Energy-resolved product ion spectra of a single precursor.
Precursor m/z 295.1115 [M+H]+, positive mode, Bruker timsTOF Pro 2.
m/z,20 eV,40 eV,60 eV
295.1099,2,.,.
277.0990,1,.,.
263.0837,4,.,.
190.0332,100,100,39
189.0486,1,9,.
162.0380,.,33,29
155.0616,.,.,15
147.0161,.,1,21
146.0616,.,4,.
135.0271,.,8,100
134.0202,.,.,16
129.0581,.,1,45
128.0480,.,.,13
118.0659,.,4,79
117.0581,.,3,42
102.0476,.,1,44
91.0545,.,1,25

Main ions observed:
190.0332 C10H8NOS+; 162.0380 C9H8NS+
What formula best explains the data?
C14H18N2O3S
What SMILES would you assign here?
COCC(CO)NC(=O)c1c[nH]cc1-c1ccc(C)s1
